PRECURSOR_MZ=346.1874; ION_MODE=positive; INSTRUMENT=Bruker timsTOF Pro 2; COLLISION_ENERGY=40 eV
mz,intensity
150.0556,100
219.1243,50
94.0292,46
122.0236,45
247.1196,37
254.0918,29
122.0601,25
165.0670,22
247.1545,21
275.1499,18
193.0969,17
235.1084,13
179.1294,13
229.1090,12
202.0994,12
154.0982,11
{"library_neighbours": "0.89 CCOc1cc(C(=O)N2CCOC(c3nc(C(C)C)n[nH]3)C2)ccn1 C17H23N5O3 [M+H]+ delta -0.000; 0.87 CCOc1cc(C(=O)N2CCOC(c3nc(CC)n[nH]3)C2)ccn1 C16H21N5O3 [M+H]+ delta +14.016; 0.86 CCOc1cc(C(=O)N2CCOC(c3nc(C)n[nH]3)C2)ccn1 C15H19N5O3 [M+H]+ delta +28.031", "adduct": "[M+H]+", "candidate_formulas": "C17H23N5O3 (+0.1 ppm), C12H24ClN9O (+2.6 ppm), C12H26F3N5OS (-2.6 ppm), C17H23F4N3 (-7.8 ppm); 36 CHNOPSFCl formulas within 10 ppm", "formula": "C17H23N5O3", "fragments": "235.1084 C12H15N2O3+, 193.0969 C10H13N2O2+, 179.1294 C9H15N4+, 165.0670 C8H9N2O2+, 150.0556 C8H8NO2+, 122.0601 C7H8NO+, 122.0236 C6H4NO2+, 94.0292 C5H4NO+", "groups": "amide, pyridine, morpholine", "smiles": "CCCc1n[nH]c(C2CN(C(=O)c3ccnc(OCC)c3)CCO2)n1", "name": "4-(2-ethoxypyridine-4-carbonyl)-2-(3-propyl-1H-1,2,4-triazol-5-yl)morpholine"}
